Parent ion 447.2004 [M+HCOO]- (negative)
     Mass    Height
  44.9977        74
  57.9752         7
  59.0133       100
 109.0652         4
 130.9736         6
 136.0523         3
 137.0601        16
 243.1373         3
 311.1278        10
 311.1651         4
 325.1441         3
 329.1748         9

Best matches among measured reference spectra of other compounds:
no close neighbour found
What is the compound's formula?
C23H30O6
Major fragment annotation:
137.0601 C8H9O2-; 59.0133 C2H3O2-; 44.9977 CHO2-
Any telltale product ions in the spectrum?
59.0133 = acetate or sugar cross-ring ion
SMILES:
CC(=O)OCC(=O)C1(O)CCC2C3CCC4=CC(=O)CCC4(C)C3C(=O)CC21C
Annotated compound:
Cortisone acetate
Instrument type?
Orbitrap ID-X
Which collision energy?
NCE 60
